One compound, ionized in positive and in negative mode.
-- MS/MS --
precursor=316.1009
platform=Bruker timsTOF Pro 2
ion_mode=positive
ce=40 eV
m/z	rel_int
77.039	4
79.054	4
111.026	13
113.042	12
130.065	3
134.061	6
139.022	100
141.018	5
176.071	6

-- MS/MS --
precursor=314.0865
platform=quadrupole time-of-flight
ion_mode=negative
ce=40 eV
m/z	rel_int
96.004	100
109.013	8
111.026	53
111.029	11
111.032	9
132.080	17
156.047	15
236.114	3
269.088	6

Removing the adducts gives 315.0936 from 316.1009 as [M+H]+; 315.0938 from 314.0865 as [M-H]-.
Formula	C17H17NO3S
Fragments	from the [M+H]+ precursor, 176.071 C10H10NO2+, 139.022 C7H7OS+, 134.061 C8H8NO+, 113.042 C6H9S+, 111.026 C6H7S+
Smiles	Cc1cc(C(=O)Nc2ccc(C3CC3C(=O)O)cc2)c(C)s1
